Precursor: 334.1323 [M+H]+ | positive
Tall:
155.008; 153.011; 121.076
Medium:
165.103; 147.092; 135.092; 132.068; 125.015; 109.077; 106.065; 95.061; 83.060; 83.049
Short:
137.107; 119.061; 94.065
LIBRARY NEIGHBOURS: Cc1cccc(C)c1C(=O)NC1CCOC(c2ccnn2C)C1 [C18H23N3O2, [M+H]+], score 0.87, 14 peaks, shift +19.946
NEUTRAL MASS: 333.1244
FORMULA: C17H20ClN3O2
FRAGMENTS: 165.103 C9H13N2O+, 153.011 C8H6ClO+, 147.092 C9H11N2+, 135.092 C8H11N2+, 121.076 C7H9N2+
SMILES: c1c(C)ccc(C(=O)NC2CCOC(c3ccnn3C)C2)c1Cl
INSTRUMENT: Bruker timsTOF Pro 2
COLLISION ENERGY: 40 eV
CCS: 186.6
